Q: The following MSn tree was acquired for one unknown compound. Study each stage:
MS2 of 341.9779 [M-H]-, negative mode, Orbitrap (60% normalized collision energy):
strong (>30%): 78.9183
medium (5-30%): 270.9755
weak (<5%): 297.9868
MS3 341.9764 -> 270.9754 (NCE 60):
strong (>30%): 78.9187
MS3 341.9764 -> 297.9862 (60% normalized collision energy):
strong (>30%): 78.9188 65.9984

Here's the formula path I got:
C16H9BrNO3- -(C2HNO2)-> C14H8BrO-
C16H9BrNO3- -(CO2)-> C15H9BrNO-
Top-ranked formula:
C16H10BrNO3
Top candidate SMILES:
O=C1NC(=O)C(c2ccc(-c3ccc(Br)cc3)cc2)=C1O
